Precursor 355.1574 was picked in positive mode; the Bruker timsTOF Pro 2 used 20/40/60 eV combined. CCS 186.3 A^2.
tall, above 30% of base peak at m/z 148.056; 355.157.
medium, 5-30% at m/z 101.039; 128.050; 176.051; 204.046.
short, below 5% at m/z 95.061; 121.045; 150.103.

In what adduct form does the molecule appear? [M+H]+. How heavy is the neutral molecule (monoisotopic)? 354.1492. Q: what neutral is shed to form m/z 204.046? C8H13N3. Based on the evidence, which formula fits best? C19H19FN4O2. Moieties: amide; phenol; benzene ring; pyridine; piperidine; pyrazole; aryl fluoride. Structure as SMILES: Cc1cc(F)c2nc(O)cc(C(=O)N3CCC(c4ccn[nH]4)CC3)c2c1.
